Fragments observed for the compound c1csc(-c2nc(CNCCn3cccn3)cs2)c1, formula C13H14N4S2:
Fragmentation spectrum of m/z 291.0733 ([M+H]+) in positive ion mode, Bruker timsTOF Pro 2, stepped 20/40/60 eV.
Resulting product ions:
{[179.9943,100.0%] = C8H6NS2+ | [70.9954,20.9%] | [291.0733,20.2%] = C13H15N4S2+ | [110.0066,16.5%] = C5H4NS+ | [223.0361,15.5%] = C10H11N2S2+ | [181.9908,9.5%] | [248.0312,8.5%] | [152.9833,4.4%]}
